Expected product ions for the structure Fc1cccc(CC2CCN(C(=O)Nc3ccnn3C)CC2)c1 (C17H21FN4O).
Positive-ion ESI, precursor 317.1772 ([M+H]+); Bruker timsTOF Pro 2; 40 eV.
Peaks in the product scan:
194.135: 15
135.061: 4
124.051: 100
109.045: 8
96.056: 5
Ion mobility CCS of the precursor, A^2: 184.8
